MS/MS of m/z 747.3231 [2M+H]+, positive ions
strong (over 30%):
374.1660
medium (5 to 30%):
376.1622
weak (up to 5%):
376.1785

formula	C18H23N5O2S
instrument	Bruker timsTOF Pro 2
collision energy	20 eV
ccs	276.6
